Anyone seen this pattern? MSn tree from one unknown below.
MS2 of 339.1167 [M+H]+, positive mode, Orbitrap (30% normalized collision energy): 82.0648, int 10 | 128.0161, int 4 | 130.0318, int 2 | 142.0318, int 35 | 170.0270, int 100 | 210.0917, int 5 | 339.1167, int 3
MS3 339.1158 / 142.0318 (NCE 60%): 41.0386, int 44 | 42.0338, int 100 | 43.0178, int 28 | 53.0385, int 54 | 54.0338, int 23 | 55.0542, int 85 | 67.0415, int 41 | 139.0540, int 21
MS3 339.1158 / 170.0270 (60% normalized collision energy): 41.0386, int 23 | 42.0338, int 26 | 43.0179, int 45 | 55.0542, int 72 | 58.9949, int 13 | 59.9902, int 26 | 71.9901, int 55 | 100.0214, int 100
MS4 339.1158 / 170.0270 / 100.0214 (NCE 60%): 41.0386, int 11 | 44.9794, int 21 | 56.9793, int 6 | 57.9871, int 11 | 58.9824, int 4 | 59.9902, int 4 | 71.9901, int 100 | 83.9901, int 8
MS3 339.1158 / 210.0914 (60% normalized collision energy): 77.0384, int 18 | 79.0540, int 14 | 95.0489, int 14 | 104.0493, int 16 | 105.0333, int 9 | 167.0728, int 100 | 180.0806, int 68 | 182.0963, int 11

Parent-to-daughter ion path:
C19H19N2O2S+, minus C13H11NO gives C6H8NOS+
C19H19N2O2S+, minus C12H11N gives C7H8NO2S+, minus C3H2O2 gives C4H6NS+
C19H19N2O2S+, minus C5H7NOS gives C14H12NO+
1. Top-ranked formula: C19H18N2O2S
2. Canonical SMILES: Cc1nc(SCC(=O)N(c2ccccc2)c2ccccc2)oc1C
